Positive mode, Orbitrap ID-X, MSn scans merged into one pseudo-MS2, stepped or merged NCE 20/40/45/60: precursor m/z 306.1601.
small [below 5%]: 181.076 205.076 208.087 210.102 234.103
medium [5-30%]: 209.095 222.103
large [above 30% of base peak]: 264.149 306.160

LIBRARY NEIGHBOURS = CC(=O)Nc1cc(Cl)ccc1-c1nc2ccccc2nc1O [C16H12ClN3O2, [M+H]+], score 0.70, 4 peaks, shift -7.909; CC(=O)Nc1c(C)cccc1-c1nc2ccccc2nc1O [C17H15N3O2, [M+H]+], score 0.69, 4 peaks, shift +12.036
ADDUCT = [M+H]+
FORMULA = C19H19N3O
FRAGMENTS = 264.149 C17H18N3+; 222.103 C14H12N3+; 209.095 C13H11N3+; 205.076 C14H9N2+
SMILES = CC(=O)Nc1nc2c(c(-c3ccccc3)c1C#N)CCCCC2
